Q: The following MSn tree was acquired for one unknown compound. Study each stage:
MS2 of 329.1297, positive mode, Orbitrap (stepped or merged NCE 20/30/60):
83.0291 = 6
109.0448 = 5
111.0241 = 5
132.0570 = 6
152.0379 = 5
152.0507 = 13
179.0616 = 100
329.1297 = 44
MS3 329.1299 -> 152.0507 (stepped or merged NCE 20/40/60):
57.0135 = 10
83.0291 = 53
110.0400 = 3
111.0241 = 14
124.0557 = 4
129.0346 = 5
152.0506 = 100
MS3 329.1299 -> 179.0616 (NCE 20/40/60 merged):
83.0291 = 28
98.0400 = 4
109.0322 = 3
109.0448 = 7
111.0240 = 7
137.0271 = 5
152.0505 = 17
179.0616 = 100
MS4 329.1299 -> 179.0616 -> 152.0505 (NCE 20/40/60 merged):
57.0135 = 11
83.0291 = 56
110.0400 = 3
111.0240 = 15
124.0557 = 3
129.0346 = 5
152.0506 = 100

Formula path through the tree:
C18H18FN2O3+ -(C9H10O2)-> C9H8FN2O+ -(CHN)-> C8H7FNO+
{"adduct": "[M+H]+", "formula": "C18H17FN2O3", "smiles": "c1cc(OC)ccc1C1CN(c2nc3ccc(F)cc3o2)CCO1"}
